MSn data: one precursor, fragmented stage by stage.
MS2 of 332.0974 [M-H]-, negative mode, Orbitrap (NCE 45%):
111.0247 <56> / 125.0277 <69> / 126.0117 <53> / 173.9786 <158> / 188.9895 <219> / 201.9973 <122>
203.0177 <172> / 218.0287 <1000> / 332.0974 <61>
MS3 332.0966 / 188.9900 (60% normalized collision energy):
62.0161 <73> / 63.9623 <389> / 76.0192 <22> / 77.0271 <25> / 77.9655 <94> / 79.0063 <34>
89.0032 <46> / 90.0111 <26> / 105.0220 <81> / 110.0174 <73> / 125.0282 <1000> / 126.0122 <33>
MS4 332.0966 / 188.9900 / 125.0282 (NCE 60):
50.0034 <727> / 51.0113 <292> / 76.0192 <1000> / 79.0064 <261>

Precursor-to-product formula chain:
C14H19FNO5S-, minus C8H15O2 gives C6H4FNO3S-
formula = C14H20FNO5S
smiles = CCOc1ccc(S(=O)(=O)NCC2(O)CCOCC2)cc1F
